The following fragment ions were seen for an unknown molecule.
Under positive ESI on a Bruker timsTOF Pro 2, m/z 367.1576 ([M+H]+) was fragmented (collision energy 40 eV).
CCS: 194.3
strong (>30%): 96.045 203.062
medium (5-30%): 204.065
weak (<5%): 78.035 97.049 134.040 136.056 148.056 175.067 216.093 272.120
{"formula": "C20H19FN4O2", "smiles": "Cc1c(C(=O)N2CCC(Oc3cccnc3)C2)cnn1-c1ccc(F)cc1"}
